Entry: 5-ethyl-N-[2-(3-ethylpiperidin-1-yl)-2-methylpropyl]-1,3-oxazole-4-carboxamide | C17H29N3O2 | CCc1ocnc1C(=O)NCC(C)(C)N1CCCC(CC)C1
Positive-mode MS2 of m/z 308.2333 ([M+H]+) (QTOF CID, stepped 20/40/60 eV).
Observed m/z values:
S, over 30%	124.040 [C6H6NO2+],195.114 [C10H15N2O2+],308.234 [C17H30N3O2+]
M, 5 to 30%	114.128 [C7H16N+]
W, up to 5%	68.014 [C3H2NO+],177.103 [C10H13N2O+]
CCS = 174.8
